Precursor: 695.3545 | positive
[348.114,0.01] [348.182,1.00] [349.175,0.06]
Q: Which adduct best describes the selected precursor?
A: [2M+H]+
Q: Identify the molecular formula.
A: C20H21N5O
Q: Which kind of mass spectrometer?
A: Bruker timsTOF Pro 2
Q: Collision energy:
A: 20 eV
